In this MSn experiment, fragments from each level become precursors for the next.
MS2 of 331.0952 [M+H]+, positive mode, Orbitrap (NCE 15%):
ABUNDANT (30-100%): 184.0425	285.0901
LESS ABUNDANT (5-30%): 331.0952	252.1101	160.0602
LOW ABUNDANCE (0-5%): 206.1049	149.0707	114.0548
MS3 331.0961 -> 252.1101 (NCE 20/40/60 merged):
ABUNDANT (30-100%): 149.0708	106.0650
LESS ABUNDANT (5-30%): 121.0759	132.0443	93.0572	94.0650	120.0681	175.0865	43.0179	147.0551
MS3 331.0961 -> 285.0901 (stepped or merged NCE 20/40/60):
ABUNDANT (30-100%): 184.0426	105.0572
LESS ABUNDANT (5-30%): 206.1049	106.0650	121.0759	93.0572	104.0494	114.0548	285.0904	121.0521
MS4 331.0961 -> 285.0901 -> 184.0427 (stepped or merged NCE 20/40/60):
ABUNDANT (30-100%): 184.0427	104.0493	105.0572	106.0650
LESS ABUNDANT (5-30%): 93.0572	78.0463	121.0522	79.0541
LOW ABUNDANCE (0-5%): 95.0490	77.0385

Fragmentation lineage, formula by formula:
C13H19N2O6S+ -(CH3O2S)-> C12H16N2O4+
C13H19N2O6S+ -(CH2O2)-> C12H17N2O4S+ -(C4H7NO2)-> C8H10NO2S+
{"formula": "C13H18N2O6S", "smiles": "COC(C)(C(=O)O)C(=O)NCc1ccccc1NS(C)(=O)=O"}
